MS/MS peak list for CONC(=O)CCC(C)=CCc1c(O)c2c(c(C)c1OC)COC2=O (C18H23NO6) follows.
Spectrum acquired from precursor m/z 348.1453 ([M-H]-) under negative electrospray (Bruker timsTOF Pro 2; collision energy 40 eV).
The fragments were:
mz,intensity,formula
187.0765,96,C12H11O2-
191.0349,434,C10H7O4-
201.0921,251,C13H13O2-
203.0347,500,
231.0660,211,C13H11O4-
245.0817,999,C14H13O4-
259.0970,169,C15H15O4-
286.1085,181,C16H16NO4-
CCS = 182.8
